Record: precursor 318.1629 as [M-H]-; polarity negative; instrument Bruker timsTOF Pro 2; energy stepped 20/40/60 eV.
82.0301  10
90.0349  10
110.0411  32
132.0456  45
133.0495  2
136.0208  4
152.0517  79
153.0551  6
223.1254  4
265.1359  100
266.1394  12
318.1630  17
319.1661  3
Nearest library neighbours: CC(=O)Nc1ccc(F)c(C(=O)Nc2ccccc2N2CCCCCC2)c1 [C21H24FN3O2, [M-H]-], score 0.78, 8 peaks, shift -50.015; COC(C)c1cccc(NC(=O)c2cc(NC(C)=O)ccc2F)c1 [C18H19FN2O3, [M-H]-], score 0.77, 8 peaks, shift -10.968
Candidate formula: C17H22FN3O2
Determine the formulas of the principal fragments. 265.1359 C14H18FN2O2-, 223.1254 C12H16FN2O-, 152.0517 C8H7FNO-, 136.0208 C7H3FNO-, 132.0456 C8H6NO-, 110.0411 C6H5FN-, 90.0349 C6H4N-, 82.0301 C4H4NO-
What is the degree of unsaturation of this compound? 8
What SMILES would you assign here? CC(=O)Nc1ccc(F)c(C(=O)N(CCC#N)CC(C)(C)C)c1
